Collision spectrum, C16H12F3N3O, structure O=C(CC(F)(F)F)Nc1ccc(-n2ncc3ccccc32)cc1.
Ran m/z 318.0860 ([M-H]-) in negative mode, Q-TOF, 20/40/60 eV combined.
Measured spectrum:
INTENSE: 234.0676; 318.0868
MODERATE: 232.0524; 298.0813
FAINT: 117.0460; 258.0679; 278.0732
CCS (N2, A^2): 174.3
